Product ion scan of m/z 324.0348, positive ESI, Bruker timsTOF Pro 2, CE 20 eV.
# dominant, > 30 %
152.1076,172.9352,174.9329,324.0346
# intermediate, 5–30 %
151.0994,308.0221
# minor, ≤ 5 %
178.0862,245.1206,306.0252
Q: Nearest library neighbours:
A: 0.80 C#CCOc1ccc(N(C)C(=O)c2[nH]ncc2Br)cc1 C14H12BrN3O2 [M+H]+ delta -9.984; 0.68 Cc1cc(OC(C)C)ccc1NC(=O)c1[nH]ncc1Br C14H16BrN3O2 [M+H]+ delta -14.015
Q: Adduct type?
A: [M+H]+
Q: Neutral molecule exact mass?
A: 323.0269
Q: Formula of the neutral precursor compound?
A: C13H14BrN3O2
Q: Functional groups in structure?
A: amide; benzene ring; pyrazole; aryl bromide
Q: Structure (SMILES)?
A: CCOc1ccc(NC(=O)c2[nH]ncc2Br)cc1C
